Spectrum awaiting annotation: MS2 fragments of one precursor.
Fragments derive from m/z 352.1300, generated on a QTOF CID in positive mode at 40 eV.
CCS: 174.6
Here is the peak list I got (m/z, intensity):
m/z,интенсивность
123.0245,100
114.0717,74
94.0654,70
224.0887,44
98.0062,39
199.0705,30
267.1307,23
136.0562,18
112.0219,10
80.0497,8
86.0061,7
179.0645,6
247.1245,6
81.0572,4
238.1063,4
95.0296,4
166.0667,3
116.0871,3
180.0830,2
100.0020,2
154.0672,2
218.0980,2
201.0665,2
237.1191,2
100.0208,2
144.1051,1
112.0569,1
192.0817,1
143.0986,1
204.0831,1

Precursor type [M+H]+; M(neutral) = 352.1300 - 1.0073 = 351.1227 Da.
The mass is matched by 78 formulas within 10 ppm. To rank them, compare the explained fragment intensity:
C15H24F2NO2PS -1.8 ppm, 100%
C17H19F2N3OS +2.9 ppm, 100%
C15H21F3NO3P +4.6 ppm, 100%
C14H20F3N3O2S -0.3 ppm, 98%
C19H23ClFNS +1.0 ppm, 98%
Tied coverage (C17H19F2N3OS / C15H21F3NO3P). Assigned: C17H19F2N3OS | +2.9 ppm | RDBE 9
Key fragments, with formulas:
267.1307 C14H17F2N2O+, loss of C3H3NS
224.0887 C12H12F2NO+, loss of C5H8N2S
199.0705 C9H12FN2S+, loss of C8H8FNO
136.0562 C8H7FN+, loss of C9H13FN2OS
123.0245 C7H4FO+, loss of C10H16FN3S
114.0717 C6H9FN+, loss of C11H11FN2OS
112.0219 C5H6NS+, loss of C12H14F2N2O
98.0062 C4H4NS+, loss of C13H16F2N2O
94.0654 C6H8N+, loss of C11H12F2N2OS
Cleavage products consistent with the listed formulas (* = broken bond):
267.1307 *CN1CC(F)CC1CN(C)C(=O)c1ccccc1F
224.0887 *C(F)CC(*)CN(C)C(=O)c1ccccc1F
199.0705 *CC1CC(F)CN1Cc1nccs1
123.0245 *C(=O)c1ccccc1F
The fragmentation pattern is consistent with CN(CC1CC(F)CN1Cc1nccs1)C(=O)c1ccccc1F, formula C17H19F2N3OS.
